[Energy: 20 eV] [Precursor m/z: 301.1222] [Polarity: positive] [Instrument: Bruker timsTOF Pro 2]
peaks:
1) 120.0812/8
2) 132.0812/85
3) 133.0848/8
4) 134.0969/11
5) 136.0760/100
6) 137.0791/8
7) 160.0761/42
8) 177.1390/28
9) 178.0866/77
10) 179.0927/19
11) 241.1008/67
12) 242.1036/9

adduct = [M+H]+
formula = C13H20N2O4S
smiles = CCN(C)S(=O)(=O)Nc1ccc(C(C)CC(=O)O)cc1
name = 3-(4-{[ethyl(methyl)sulfamoyl]amino}phenyl)butanoic acid
